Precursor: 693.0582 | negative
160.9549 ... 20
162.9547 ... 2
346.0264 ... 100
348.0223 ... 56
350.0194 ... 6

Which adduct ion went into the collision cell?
[2M-H]-
Molecular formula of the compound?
C14H15Cl2NO5
Composition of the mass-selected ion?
C28H29Cl4N2O10-
Top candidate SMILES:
CC(Oc1cccc(Cl)c1Cl)C(=O)N1CCOC(C(=O)O)C1
Any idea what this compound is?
4-[2-(2,3-dichlorophenoxy)propanoyl]morpholine-2-carboxylic acid
Which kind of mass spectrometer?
Bruker timsTOF Pro 2
CE:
stepped 20/40/60 eV
Collision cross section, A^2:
241.9
